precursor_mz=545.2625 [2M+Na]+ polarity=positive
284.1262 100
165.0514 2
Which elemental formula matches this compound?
C15H19NO3
Peak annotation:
284.1262 C15H19NNaO3+
Predicted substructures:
carboxylic acid; amide; benzene ring
Resolved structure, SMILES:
CC(C)(CC(=O)O)CC(=O)N1CCc2ccccc21
Instrument:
Bruker timsTOF Pro 2
CE:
20 eV
Collision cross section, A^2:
222.6
